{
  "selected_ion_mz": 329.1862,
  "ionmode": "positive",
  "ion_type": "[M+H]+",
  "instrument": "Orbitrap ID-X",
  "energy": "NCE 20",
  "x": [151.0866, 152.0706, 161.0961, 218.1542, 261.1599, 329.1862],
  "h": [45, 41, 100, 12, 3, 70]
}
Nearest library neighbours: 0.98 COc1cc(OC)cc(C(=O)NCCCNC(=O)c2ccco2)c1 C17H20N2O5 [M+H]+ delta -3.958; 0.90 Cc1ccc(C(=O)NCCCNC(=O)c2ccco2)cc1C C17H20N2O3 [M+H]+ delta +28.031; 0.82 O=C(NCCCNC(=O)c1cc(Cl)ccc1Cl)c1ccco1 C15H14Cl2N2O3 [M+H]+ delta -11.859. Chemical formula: C19H24N2O3. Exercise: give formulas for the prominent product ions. 261.1599 C15H21N2O2+; 218.1542 C14H20NO+; 161.0961 C11H13O+; 152.0706 C8H10NO2+; 151.0866 C8H11N2O+. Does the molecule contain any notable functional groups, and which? amide, benzene ring, furan. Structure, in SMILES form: C(CCNC(=O)c1ccco1)NC(=O)c1ccc(C(C)(C)C)cc1. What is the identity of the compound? N-{3-[(4-tert-butylbenzoyl)amino]propyl}-2-furamide.
